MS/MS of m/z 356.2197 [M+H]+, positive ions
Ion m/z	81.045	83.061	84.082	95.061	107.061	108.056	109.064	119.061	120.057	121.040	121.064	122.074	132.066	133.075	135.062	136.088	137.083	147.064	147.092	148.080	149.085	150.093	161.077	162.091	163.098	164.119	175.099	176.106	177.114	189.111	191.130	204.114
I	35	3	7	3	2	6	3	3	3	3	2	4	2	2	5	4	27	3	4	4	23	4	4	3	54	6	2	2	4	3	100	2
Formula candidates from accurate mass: C18H25N7O (+1.0 ppm), C10H29N9O3S (+2.9 ppm), C16H35Cl2N3O (-9.3 ppm); 35 CHNOPSFCl formulas within 10 ppm. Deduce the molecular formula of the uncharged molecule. C18H25N7O. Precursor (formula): C18H26N7O+. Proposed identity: N,N-dimethyl-6-[({1-[6-(methylamino)pyrimidin-4-yl]pyrrolidin-2-yl}methyl)amino]pyridine-3-carboxamide. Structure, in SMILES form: CNc1cc(N2CCCC2CNc2ccc(C(=O)N(C)C)cn2)ncn1. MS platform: Bruker timsTOF Pro 2. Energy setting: 60 eV. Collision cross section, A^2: 191.8.
